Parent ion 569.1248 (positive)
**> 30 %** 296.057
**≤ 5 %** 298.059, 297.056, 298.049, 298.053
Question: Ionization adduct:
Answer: [2M+Na]+
Question: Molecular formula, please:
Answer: C11H15NO5S
Question: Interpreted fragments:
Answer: 296.057 C11H15NNaO5S+
Question: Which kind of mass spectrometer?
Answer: Bruker timsTOF Pro 2
Question: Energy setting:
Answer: 20/40/60 eV combined
Question: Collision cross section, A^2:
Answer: 214.9
